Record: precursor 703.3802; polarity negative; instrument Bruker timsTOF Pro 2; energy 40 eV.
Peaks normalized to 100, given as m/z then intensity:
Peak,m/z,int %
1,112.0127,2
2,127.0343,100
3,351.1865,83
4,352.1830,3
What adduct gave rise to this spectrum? [2M-H]-
Uncharged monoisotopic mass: 352.1933
Based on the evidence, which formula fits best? C17H28N4O2S
Fragment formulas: 127.0343 C5H7N2S-
Assigned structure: CCN(CC)C(=O)C1(NC(=O)Nc2nc(C)c(C)s2)CCCCC1
